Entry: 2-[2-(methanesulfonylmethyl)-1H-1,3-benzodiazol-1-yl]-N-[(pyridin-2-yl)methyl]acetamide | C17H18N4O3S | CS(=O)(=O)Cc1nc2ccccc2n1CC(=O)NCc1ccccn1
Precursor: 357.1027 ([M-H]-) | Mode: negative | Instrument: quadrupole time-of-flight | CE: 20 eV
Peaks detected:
78.987 9 CH3O2S-
145.076 2 C9H9N2-
209.038 18 C9H9N2O2S-
223.055 68 C10H11N2O2S-
263.095 8 C15H11N4O-
357.104 100 C17H17N4O3S-
